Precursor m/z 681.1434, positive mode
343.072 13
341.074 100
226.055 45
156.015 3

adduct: [2M+H]+
formula: C13H16N4O3S2
smiles: Cc1nnc(NS(=O)(=O)c2ccc(NC(=O)C(C)C)cc2)s1
instrument: Bruker timsTOF Pro 2
collision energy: 40 eV
ccs: 252.4
